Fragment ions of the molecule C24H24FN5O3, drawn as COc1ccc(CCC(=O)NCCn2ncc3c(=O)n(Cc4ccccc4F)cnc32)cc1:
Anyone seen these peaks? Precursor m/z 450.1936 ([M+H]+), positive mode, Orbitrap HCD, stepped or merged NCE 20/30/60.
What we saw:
[109.0444,62%] [C7H6F+]
[121.0644,100%] [C8H9O+]
[206.1176,69%] [C12H16NO2+]
[245.0832,27%] [C12H10FN4O+]
[271.0989,14%] [C14H12FN4O+]
[288.1257,67%] [C14H15FN5O+]
[432.1827,5%] [C24H23FN5O2+]
[450.1932,52%] [C24H25FN5O3+]
